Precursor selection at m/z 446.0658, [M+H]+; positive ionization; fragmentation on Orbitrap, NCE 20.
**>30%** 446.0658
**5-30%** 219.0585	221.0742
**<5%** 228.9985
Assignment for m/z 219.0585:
C11H11N2OS+
Proposed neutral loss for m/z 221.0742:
C6H3ClF3N3O
Molecular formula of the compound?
C17H15ClF3N5O2S
Resolved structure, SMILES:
Cc1nc2sc3c(c2c(=O)n1NC(=O)c1nn(C)c(C(F)(F)F)c1Cl)CCCC3
